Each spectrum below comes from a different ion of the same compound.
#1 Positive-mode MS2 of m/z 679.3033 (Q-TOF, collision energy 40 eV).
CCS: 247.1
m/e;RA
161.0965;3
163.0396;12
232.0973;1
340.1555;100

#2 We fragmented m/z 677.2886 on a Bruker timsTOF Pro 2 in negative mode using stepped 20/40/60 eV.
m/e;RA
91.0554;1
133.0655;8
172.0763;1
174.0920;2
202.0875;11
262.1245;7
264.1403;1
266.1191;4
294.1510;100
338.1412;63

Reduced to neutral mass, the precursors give 339.1480 from 679.3033 as [2M+H]+; 339.1479 from 677.2886 as [2M-H]-.
1. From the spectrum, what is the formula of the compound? C20H21NO4
2. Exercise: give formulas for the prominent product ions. from the [2M-H]- precursor, 338.1412 C20H20NO4-; 294.1510 C19H20NO2-; 262.1245 C18H16NO-; 202.0875 C12H12NO2-; 133.0655 C9H9O-
3. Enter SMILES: COc1cccc(C2CCCN2C(=O)c2cccc(CC(=O)O)c2)c1
